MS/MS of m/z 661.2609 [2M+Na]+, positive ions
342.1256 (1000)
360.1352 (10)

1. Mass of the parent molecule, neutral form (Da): 319.1354
2. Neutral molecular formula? C16H21N3O2S
3. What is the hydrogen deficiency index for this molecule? 8
4. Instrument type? Bruker timsTOF Pro 2
5. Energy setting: 20/40/60 eV combined
6. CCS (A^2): 272.8
